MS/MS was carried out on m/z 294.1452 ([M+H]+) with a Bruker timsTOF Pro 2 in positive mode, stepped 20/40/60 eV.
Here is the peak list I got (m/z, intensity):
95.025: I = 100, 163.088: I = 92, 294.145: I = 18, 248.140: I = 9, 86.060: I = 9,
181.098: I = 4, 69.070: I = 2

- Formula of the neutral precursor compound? C14H19N3O4
- Structure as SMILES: c1cn(C2CCCC2)nc1C(=O)N1CCOCC1C(=O)O
